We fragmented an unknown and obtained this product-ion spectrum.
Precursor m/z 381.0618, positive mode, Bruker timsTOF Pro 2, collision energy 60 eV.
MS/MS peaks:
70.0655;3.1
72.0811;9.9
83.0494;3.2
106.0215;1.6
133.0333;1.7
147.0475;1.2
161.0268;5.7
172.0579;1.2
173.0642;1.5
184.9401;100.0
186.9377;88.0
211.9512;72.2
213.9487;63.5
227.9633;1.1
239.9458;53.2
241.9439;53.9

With [M+H]+ as the ion type, we get M = 381.0618 - 1.0073 = 380.0545.
The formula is C17H18BrFN2O2 (+2.5 ppm, RDBE 9).
Assign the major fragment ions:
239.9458 C9H4BrFNO+, loss of C8H15NO
211.9512 C8H4BrFN+, loss of C9H15NO2
161.0268 C9H4FNO+, loss of C8H15BrNO
83.0494 C5H7O+, loss of C12H12BrFN2O
72.0811 C4H10N+, loss of C13H9BrFNO2
70.0655 C4H8N+, loss of C13H11BrFNO2
Solution: 6-bromo-N-cyclopropyl-4-fluoro-N-[(oxolan-3-yl)methyl]-1H-indole-2-carboxamide (C17H18BrFN2O2), SMILES O=C(c1cc2c(F)cc(Br)cc2[nH]1)N(CC1CCOC1)C1CC1.
